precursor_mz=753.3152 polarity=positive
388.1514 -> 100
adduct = [2M+Na]+
formula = C22H23NO4
instrument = Bruker timsTOF Pro 2
collision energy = 60 eV
ccs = 275.2
